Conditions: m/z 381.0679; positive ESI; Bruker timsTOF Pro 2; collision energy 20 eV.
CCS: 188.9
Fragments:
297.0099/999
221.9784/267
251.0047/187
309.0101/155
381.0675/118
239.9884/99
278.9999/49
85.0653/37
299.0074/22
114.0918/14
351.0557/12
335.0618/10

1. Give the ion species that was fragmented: [M+H]+
2. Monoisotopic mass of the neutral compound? 380.0598
3. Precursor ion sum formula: C17H18ClN2O4S+
4. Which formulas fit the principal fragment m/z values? 297.0099 C12H10ClN2O3S+; 251.0047 C11H8ClN2OS+; 221.9784 C10H5ClNOS+
5. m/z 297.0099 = C12H10ClN2O3S+
6. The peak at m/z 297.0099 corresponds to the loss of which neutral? C5H8O
7. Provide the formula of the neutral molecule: C17H17ClN2O4S
8. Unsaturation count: 10
9. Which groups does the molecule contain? carboxylic acid; amide; benzene ring; thiazole; aryl chloride
10. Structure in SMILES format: O=C(O)CN(C(=O)c1csc(-c2ccc(Cl)cc2)n1)C1CCOCC1
